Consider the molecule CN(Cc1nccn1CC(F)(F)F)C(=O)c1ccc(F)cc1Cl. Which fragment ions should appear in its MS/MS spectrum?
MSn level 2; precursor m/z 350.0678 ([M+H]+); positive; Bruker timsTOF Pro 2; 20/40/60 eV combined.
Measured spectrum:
strong (>30%): 156.9860 [C7H3ClFO+] 163.0482 [C6H6F3N2+] 350.0683 [C14H13ClF4N3O+]
medium (5-30%): 128.9905 [C6H3ClF+]
weak (<5%): 108.9841 [C6H2Cl+]
